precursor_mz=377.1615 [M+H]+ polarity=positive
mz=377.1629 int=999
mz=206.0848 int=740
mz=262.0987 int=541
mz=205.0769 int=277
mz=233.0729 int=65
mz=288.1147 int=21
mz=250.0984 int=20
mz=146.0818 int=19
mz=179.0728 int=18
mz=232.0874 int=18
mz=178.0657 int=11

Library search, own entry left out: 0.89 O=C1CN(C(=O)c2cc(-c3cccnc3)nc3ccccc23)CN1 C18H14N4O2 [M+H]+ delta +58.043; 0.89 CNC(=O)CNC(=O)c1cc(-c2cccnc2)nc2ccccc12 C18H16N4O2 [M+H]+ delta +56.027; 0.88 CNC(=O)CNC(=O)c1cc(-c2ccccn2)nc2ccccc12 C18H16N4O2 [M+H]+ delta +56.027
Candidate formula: C21H20N4O3
Label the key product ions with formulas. 262.0987 C16H12N3O+; 233.0729 C15H9N2O+; 206.0848 C14H10N2+; 205.0769 C14H9N2+
Write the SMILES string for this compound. COCC(=O)NC1CN(C(=O)c2cc(-c3ccncc3)nc3ccccc23)C1
Instrument: Bruker timsTOF Pro 2
Energy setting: 20/40/60 eV combined
Collision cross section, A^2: 197.2
